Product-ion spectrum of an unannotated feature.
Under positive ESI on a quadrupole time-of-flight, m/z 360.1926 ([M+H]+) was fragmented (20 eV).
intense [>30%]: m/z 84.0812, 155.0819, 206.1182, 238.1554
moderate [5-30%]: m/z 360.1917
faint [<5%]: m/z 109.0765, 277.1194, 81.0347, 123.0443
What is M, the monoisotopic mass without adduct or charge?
359.1845
Precursor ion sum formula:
C19H26N3O4+
MS2 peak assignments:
238.1554 C12H20N3O2+, 206.1182 C12H16NO2+, 155.0819 C7H11N2O2+, 109.0765 C6H9N2+, 84.0812 C5H10N+
The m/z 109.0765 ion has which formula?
C6H9N2+
What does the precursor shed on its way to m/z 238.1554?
C7H6O2
Which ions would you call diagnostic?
84.0812 = tetrahydropyridinium (piperidine type)
So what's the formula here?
C19H25N3O4
Equivalents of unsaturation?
9
Present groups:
amide, piperidine, furan
Predicted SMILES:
O1CCC(c2nnc(C3CCCCN3C(=O)CCc3ccco3)o2)CC1
